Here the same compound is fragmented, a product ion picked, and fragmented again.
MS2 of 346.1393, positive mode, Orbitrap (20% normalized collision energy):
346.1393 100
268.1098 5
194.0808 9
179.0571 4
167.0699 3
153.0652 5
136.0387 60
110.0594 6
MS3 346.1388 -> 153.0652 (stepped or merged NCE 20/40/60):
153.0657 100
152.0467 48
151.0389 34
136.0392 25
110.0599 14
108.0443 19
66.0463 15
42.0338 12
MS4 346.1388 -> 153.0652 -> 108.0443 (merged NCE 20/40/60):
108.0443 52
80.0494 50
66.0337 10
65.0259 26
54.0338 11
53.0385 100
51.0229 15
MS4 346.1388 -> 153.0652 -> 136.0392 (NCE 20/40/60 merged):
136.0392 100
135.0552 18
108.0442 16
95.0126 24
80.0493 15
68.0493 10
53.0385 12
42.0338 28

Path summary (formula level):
C17H20N3O5+ -(C10H11NO3)-> C7H9N2O2+ -(CH3NO)-> C6H6NO+
C17H20N3O5+ -(C10H11NO3)-> C7H9N2O2+ -(H3N)-> C7H6NO2+
Question: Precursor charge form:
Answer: [M+H]+
Question: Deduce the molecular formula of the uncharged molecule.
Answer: C17H19N3O5
Question: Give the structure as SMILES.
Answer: COc1cc(OC)c(OC)cc1C=NNC(=O)c1ccc(=O)n(C)c1
